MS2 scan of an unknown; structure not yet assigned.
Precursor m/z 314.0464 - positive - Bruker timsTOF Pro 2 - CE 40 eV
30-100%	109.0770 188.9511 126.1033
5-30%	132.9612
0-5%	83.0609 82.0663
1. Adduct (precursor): [M+H]+
2. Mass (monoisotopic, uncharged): 313.0385
3. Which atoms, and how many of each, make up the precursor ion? C13H14Cl2N3O2+
4. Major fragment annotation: 188.9511 C7H3Cl2O2+; 126.1033 C6H12N3+; 109.0770 C6H9N2+
5. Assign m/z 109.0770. C6H9N2+
6. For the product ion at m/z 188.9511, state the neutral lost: C6H11N3
7. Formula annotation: C13H13Cl2N3O2
8. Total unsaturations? 8
9. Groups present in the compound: amide; phenol; benzene ring; pyrazole; aryl chloride
10. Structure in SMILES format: Cn1cc(CCNC(=O)c2c(O)cc(Cl)cc2Cl)cn1
